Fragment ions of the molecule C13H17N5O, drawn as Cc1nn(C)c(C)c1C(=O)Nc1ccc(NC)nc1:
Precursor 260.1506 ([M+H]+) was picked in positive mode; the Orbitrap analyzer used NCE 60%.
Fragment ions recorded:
strong (>30%): 137.0710
medium (5-30%): 150.0664 135.0429 124.0870 109.0635
weak (<5%): 148.0507 109.0398 107.0478 80.0369 79.0542
